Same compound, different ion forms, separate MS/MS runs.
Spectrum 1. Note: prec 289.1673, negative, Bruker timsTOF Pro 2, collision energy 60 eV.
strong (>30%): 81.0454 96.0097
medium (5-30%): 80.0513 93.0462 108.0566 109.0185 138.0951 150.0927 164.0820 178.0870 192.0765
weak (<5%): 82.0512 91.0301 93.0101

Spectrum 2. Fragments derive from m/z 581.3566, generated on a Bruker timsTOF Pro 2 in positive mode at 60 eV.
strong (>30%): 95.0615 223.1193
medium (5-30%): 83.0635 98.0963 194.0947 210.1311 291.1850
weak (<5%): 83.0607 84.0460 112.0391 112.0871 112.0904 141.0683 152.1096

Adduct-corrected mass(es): 290.1746 from 289.1673 as [M-H]-, 290.1747 from 581.3566 as [2M+H]+.
Which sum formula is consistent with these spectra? C15H22N4O2
Can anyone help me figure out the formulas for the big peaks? from the [M-H]- precursor, 178.0870 C10H12NO2-, 164.0820 C8H10N3O-, 150.0927 C9H12NO-, 96.0097 C4H2NO2-, 81.0454 C4H5N2-
In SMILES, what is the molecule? N1(C2CCCC2)CC(C(=O)NCc2ccnn2C)CC1=O
